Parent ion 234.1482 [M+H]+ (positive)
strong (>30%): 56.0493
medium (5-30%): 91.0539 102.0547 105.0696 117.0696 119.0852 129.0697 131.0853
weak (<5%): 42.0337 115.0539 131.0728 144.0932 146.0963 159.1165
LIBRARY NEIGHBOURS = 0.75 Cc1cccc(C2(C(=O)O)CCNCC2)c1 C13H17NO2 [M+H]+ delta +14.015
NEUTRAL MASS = 233.1416
FORMULA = C14H19NO2
FRAGMENTS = 129.0697 C10H9+; 105.0696 C8H9+; 56.0493 C3H6N+
DIAGNOSTIC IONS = 91.0539 = benzyl/tropylium
SMILES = Cc1ccccc1C1CC(C)N(CC(=O)O)C1
INSTRUMENT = Orbitrap ID-X
COLLISION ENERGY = NCE 60%
